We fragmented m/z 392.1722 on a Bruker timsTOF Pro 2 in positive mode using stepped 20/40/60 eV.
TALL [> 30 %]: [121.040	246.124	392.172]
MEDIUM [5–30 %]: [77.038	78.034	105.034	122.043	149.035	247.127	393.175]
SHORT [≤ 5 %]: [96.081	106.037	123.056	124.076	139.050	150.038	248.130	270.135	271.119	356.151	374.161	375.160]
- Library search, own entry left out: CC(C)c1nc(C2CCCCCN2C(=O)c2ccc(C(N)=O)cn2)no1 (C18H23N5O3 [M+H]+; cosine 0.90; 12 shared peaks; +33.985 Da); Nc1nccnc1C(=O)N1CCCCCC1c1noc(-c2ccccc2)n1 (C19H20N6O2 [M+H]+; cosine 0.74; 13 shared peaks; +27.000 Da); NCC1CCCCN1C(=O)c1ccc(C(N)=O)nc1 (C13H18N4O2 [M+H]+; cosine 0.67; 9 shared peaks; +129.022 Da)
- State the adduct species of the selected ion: [M+H]+
- Calculate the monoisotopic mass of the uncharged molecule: 391.1644
- Give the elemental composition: C21H21N5O3
- Count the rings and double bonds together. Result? 14
- Proposed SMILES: NC(=O)c1ccc(C(=O)N2CCCCCC2c2noc(-c3ccccc3)n2)nc1
